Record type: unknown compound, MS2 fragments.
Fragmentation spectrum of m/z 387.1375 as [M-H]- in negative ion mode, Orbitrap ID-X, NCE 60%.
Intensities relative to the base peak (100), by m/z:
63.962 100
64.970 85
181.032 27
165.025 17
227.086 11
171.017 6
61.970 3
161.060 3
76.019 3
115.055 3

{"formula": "C20H24N2O4S", "smiles": "CN(C)C(CNS(=O)(=O)c1cc(C(=O)O)cc2c1CCC2)c1ccccc1"}
